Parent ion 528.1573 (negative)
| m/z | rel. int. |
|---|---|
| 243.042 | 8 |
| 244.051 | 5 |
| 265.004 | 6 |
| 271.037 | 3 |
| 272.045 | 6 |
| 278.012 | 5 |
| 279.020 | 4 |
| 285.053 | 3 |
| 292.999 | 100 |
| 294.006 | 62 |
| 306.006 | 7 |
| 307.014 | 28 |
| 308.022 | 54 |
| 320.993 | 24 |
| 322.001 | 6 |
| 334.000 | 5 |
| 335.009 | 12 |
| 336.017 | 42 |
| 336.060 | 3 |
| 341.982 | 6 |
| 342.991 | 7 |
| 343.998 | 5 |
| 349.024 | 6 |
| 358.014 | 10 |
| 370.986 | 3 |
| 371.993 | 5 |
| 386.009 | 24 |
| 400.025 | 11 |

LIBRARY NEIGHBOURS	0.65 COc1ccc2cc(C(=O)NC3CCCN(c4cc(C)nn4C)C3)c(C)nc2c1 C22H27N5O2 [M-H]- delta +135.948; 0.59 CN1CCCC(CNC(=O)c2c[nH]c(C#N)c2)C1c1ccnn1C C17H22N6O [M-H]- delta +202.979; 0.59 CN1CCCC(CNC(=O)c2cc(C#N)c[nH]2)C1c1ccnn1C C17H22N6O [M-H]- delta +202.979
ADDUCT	[M-H]-
CANDIDATE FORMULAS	C26H29Cl2N5O3 (-0.3 ppm), C26H37Cl2NO2S2 (+0.6 ppm), C24H25ClFN7O4 (+1.0 ppm), C15H29F5N7O4PS (-2.6 ppm), C22H29F2N5O4S2 (+3.2 ppm); 227 CHNOPSFCl formulas within 5 ppm
FORMULA	C26H29Cl2N5O3
SMILES	COc1cc(Nc2c(C#N)cnc3cc(OCCCN4CCN(C)CC4)c(OC)cc23)c(Cl)cc1Cl
NAME	Bosutinib
INSTRUMENT	Orbitrap ID-X
COLLISION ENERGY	NCE 60%
